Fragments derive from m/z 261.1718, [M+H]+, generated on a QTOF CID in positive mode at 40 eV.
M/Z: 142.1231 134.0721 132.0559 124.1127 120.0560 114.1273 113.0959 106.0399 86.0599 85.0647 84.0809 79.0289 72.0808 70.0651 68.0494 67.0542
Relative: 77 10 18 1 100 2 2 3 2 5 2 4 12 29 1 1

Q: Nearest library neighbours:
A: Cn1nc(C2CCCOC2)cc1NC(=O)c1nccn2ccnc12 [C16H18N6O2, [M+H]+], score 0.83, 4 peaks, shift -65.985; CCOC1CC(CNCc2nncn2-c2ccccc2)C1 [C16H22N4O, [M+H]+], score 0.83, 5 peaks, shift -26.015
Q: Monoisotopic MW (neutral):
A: 260.1637
Q: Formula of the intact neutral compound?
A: C14H20N4O
Q: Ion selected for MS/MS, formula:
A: C14H21N4O+
Q: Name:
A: 4-({imidazo[1,2-a]pyrimidin-3-yl}methyl)-2,5,5-trimethylmorpholine
Q: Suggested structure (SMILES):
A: CC1CN(Cc2cnc3ncccn23)C(C)(C)CO1
